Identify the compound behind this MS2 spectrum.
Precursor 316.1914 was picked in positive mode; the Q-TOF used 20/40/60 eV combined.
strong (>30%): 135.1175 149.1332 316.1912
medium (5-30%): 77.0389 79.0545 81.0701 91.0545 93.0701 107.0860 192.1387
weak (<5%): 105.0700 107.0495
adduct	[M+H]+
neutral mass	315.1834
precursor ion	C19H26NO3+
fragments	149.1332 C11H17+; 135.1175 C10H15+; 93.0701 C7H9+
diagnostic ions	77.0389 = phenyl
formula	C19H25NO3
rdbe	8
groups	amide, phenol, benzene ring
smiles	C(=O)(COc1ccccc1O)NCC12CC3CC(CC(C3)C1)C2
